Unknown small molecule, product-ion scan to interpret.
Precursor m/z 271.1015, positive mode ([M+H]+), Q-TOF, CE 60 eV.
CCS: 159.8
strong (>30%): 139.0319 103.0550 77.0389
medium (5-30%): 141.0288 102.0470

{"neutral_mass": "270.0935", "precursor_ion": "C13H17ClFN2O+", "fragments": "103.0550 C5H8FO+; 102.0470 C5H7FO+; 77.0389 C6H5+", "diagnostic_ions": "77.0389 = phenyl", "formula": "C13H16ClFN2O", "rdbe": "6", "groups": "amide; tertiary amine; benzene ring; pyrrolidine; aryl chloride", "smiles": "Cc1ccc(CN2CC(F)CC2C(N)=O)cc1Cl"}
